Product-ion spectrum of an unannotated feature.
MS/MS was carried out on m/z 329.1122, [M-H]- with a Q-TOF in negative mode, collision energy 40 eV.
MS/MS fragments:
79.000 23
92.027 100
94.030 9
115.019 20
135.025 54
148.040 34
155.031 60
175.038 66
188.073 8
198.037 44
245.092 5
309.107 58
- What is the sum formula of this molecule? C15H17F3N2O3
- Compound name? N-{[(2R)-6-oxopiperidin-2-yl]methyl}-3-(2,2,2-trifluoroethoxy)benzamide
- Canonical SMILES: O(CC(F)(F)F)c1cccc(C(=O)NCC2CCCC(=O)N2)c1
